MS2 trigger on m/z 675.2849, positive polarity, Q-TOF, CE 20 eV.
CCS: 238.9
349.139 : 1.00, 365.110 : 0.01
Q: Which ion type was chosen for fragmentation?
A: [2M+Na]+
Q: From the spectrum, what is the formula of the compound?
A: C16H18N6O2
Q: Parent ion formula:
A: C32H36N12NaO4+
